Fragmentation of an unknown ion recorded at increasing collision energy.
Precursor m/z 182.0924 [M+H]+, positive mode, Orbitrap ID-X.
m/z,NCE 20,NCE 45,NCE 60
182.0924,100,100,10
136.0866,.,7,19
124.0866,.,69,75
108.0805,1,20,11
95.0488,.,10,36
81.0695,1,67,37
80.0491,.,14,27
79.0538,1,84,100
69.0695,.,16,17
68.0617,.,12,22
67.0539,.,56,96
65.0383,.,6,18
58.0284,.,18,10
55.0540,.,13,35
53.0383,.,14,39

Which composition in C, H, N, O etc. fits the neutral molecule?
C8H11N3O2
Structure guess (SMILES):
O=C(O)Cn1nnc2c1CCCC2
